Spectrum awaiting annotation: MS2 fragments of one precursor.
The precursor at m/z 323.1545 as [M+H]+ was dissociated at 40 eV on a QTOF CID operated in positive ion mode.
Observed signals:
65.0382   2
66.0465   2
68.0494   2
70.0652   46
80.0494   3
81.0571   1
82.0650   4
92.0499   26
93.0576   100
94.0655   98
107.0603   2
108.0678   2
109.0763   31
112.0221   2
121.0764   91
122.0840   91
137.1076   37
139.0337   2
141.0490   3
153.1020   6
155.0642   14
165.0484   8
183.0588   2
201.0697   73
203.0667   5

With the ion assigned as [M+H]+, the free molecule has mass 323.1545 - 1.0073 = 322.1472.
Accurate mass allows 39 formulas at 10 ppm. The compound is C15H22N4O2S (+2.7 ppm, 7 rings plus double bonds).
Formulas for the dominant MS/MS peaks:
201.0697 C8H13N2O2S+, loss of C7H10N2
122.0840 C7H10N2+, loss of C8H13N2O2S
121.0764 C7H9N2+, loss of C8H14N2O2S
94.0655 C6H8N+, loss of C9H15N3O2S
93.0576 C6H7N+, loss of C9H16N3O2S
Substructures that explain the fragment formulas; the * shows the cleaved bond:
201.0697 *S(=O)(=O)c1c(CC)nn(C)c1CC
122.0840 *N(C)c1cccc(C)n1
121.0764 *N(C)c1cccc(C)n1
94.0655 *c1cccc(C)n1
It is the C15H22N4O2S compound drawn as Cn1nc(CC)c(S(=O)(=O)N(C)c2cccc(C)n2)c1CC.
